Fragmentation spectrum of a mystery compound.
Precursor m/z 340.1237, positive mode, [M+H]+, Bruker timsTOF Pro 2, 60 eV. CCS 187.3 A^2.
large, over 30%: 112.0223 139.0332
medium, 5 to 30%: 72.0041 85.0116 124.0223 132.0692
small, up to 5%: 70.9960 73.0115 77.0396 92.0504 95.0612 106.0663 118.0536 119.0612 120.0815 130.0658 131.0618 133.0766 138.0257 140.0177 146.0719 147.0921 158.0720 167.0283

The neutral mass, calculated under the [M+H]+ assumption, is 340.1237 - 1.0073 = 339.1164 Da.
Of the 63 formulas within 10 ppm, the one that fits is C17H17N5OS (+3.1 ppm, RDBE 12).
Assigned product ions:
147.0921 C9H11N2+, loss of C8H7N3OS
132.0692 C8H8N2+, loss of C9H10N3OS
131.0618 C8H7N2+, loss of C9H11N3OS
Taken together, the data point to 2-[2-(4-cyclopropyl-1-methyl-1H-pyrazol-5-yl)ethenyl]-5-(4-methyl-1,3-thiazol-2-yl)-3,4-dihydropyrimidin-4-one (C17H17N5OS; Cc1csc(-c2cnc(C=Cc3c(C4CC4)cnn3C)[nH]c2=O)n1).
